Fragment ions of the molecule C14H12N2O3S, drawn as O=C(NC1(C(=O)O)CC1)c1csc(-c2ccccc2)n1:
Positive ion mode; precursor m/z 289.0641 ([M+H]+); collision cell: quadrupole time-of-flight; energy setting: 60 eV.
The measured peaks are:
77.0398, 114; 84.9753, 66; 89.0396, 216; 103.0420, 21; 104.0504, 87; 109.0114, 31; 116.0504, 809; 121.0118, 77; 128.0506, 183; 133.0115, 298; 159.0146, 59; 160.0225, 1000; 187.0328, 72; 188.0174, 385
CCS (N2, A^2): 166.6
